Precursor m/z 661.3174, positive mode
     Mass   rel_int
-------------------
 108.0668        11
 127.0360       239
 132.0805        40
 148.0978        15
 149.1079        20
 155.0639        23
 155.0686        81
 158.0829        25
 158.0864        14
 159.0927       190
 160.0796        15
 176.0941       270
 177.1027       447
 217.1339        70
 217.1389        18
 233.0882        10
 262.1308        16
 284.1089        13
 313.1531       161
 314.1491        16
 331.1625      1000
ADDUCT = [2M+H]+
NEUTRAL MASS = 330.1544
FORMULA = C19H20F2N2O
FRAGMENTS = 217.1339 C13H17N2O+; 177.1027 C10H13N2O+; 176.0941 C10H12N2O+; 132.0805 C9H10N+
RDBE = 10
GROUPS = lactam, aniline nitrogen, benzene ring, aryl fluoride
SMILES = CCC(Nc1ccc2c(c1)CCCC(=O)N2)c1cc(F)ccc1F
NAME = 7-{[1-(2,5-difluorophenyl)propyl]amino}-2,3,4,5-tetrahydro-1H-1-benzazepin-2-one
INSTRUMENT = Bruker timsTOF Pro 2
COLLISION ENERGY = 60 eV
CCS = 288.0
